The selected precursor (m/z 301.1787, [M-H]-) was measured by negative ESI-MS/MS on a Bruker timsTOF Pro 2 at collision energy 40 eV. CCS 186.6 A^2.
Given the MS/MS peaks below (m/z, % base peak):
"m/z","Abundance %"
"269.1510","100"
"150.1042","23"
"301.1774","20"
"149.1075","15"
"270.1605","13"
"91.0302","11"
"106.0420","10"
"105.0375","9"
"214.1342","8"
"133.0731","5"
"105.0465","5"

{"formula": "C15H22N6O", "smiles": "CCc1cc(CC)nc(N2CC(OC)C(c3c[nH]nn3)C2)n1"}
